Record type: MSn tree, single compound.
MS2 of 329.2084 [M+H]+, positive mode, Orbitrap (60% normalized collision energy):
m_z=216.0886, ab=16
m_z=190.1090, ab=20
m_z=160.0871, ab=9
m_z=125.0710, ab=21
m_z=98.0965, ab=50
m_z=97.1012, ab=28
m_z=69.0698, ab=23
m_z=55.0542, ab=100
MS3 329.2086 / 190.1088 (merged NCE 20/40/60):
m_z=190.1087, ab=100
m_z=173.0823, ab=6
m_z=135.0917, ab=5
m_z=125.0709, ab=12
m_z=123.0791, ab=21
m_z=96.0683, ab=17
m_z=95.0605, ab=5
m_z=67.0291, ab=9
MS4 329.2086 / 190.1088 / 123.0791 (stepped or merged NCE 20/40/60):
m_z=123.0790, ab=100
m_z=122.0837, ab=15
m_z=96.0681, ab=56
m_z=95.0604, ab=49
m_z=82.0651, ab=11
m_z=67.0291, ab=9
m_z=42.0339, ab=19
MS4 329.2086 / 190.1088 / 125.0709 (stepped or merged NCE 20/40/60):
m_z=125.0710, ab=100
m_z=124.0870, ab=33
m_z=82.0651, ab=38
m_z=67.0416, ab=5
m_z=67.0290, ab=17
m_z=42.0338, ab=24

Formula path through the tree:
C17H25N6O+, minus C8H13NO gives C9H12N5+
- Empirical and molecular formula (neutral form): C17H24N6O
- Propose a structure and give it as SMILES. Cc1cc(C)nc(-n2nccc2NC(=O)N2CC(C)CC2(C)C)n1
